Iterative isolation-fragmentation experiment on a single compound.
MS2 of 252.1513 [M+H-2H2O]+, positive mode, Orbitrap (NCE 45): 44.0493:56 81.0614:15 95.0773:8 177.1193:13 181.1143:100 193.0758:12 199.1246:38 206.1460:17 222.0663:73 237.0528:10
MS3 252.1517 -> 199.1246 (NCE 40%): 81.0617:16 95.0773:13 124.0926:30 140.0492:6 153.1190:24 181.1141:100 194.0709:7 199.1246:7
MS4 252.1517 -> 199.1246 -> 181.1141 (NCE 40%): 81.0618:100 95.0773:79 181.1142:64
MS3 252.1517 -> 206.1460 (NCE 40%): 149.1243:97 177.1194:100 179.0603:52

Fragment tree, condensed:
C11H19BN3O3+ -(C3H3N)-> C8H16BN2O3+ -(H2O)-> C8H14BN2O2+
C11H19BN3O3+ -(CH2O2)-> C10H17BN3O+
Formula: C11H22BN3O5
Smiles: CC(N)C(=O)N1CC(CCCB(O)O)C(N)(C(=O)O)C1
Name: Numidargistat
